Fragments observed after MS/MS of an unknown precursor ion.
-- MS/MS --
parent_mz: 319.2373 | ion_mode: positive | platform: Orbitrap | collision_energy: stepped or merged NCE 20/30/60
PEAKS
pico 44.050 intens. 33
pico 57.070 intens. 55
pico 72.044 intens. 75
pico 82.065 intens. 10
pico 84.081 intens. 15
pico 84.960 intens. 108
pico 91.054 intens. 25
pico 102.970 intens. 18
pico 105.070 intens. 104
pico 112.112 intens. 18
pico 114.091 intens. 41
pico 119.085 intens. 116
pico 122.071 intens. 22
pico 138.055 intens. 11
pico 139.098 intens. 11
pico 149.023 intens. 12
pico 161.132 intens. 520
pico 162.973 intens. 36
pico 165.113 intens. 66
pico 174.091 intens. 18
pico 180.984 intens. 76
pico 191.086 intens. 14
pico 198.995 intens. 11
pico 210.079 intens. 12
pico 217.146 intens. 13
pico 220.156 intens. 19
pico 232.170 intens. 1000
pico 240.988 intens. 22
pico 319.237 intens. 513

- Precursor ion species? [M+H]+
- Mass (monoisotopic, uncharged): 318.2307
- Best-matching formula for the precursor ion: C19H31N2O2+
- Peak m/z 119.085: C9H11+
- Mass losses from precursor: C4H9NO (morpholine) to 232.170
- Determine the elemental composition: C19H30N2O2
- Note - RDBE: 6
- What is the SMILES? CC(C)Cc1ccc(C(C)C(=O)NCCN2CCOCC2)cc1
